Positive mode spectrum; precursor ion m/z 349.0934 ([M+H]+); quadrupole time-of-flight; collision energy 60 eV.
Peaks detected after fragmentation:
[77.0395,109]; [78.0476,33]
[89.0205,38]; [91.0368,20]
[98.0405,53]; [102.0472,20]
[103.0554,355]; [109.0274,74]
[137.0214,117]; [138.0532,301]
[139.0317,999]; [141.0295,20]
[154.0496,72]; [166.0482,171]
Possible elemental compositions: C15H16ClF3N2O2 (+2.5 ppm), C14H19F2N2O2PS (-3.4 ppm), C12H14F2N4O6 (-5.8 ppm), C18H17FO4S (+8.5 ppm); 108 CHNOPSFCl formulas within 10 ppm
What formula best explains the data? C15H16ClF3N2O2
functional_groups: amide, benzene ring, pyrrolidine, trifluoromethyl, aryl chloride
Inferred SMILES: Cc1cccc(CC(=O)N2CC(C(N)=O)C(C(F)(F)F)C2)c1Cl
Common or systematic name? (3S,4S)-1-[2-(2-chloro-3-methylphenyl)acetyl]-4-(trifluoromethyl)pyrrolidine-3-carboxamide
